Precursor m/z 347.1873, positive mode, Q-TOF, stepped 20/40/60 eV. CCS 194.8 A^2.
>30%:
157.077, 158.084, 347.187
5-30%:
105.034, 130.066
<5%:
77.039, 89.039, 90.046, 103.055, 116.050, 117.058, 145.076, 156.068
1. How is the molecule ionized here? [M+H]+
2. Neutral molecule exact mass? 346.1794
3. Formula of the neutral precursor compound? C21H22N4O
4. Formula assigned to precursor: C21H23N4O+
5. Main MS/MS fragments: 158.084 C10H10N2+, 157.077 C10H9N2+, 145.076 C9H9N2+, 130.066 C9H8N+, 105.034 C7H5O+, 103.055 C8H7+, 90.046 C7H6+
6. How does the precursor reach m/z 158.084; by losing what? C11H13N2O
7. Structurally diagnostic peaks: 105.034 = benzoyl, 77.039 = phenyl
8. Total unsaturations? 13
9. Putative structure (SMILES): C(=O)(c1ccccc1)N1CCN(Cc2ccc(-n3ccnc3)cc2)CC1
10. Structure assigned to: 1-benzoyl-4-{[4-(1H-imidazol-1-yl)phenyl]methyl}piperazine
